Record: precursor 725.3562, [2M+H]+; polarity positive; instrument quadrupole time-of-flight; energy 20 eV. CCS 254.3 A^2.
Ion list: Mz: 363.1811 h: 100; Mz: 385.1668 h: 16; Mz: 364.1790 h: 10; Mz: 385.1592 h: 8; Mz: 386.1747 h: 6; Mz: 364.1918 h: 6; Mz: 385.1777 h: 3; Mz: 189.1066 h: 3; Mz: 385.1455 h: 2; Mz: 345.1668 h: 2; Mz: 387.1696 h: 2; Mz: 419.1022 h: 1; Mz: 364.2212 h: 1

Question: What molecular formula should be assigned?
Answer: C21H22N4O2
Question: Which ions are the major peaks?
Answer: 363.1811 C21H23N4O2+
